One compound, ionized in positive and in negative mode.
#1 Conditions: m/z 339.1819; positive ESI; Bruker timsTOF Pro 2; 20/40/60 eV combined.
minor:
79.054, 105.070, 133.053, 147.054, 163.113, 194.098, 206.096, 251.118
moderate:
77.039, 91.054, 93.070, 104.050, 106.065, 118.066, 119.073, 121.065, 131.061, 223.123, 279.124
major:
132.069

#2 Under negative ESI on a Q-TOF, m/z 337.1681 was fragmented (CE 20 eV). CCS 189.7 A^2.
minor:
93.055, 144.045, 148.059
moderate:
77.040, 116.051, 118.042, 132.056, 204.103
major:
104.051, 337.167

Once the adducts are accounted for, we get 338.1746 from 339.1819 as [M+H]+, 338.1754 from 337.1681 as [M-H]-.
Question: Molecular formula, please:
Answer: C19H22N4O2
Question: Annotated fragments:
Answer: from the [M+H]+ precursor, 279.124 C16H15N4O+; 121.065 C8H9O+; 106.065 C7H8N+; 91.054 C7H7+; 77.039 C6H5+
Question: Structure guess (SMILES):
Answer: CC(C)OCc1ccc(CNC(=O)Cn2nnc3ccccc32)cc1
